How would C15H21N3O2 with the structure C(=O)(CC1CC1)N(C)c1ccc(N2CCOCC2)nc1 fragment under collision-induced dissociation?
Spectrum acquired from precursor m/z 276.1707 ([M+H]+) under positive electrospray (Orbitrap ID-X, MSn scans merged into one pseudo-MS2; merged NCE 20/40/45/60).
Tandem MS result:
55.0541(12) [C4H7+] 80.0494(7) [C5H6N+] 96.0807(11) [C6H10N+] 112.0392(25) 121.0759(9) [C7H9N2+] 137.0709(100) [C7H9N2O+] 138.0913(6) 148.0868(13) [C8H10N3+] 150.1025(39) [C8H12N3+] 181.0972(52) 192.1131(75) [C10H14N3O+] 276.1708(98) [C15H22N3O2+]
